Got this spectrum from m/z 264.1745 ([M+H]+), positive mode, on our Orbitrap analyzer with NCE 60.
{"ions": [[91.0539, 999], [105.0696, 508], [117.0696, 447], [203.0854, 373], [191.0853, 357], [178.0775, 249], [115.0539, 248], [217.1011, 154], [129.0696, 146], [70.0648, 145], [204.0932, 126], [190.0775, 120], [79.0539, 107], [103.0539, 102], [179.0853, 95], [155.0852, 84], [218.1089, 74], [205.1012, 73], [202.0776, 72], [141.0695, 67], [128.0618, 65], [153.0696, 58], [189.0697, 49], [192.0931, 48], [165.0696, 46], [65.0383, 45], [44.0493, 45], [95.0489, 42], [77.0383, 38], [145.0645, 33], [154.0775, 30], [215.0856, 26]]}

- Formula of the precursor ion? C19H22N+
- Give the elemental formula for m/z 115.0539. C9H7+
- Product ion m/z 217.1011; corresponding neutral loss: C2H9N
- Signature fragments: 91.0539 = benzyl/tropylium
- Molecular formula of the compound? C19H21N
- Top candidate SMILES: CNCCC=C1c2ccccc2CCc2ccccc21
- Molecule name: nortriptyline
